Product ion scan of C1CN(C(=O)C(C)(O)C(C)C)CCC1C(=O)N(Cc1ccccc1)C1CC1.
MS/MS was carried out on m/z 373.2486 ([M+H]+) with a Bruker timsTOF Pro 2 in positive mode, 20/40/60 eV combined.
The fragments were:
91.0546 100 C7H7+
285.1603 60 C17H21N2O2+
112.0762 51 C6H10NO+
259.1809 36 C16H23N2O+
148.1127 35 C10H14N+
373.2491 35 C22H33N2O3+
355.2385 25 C22H31N2O2+
84.0808 17 C5H10N+
87.0805 15 C5H11O+
202.1229 7 C13H16NO+
242.1548 5 C16H20NO+
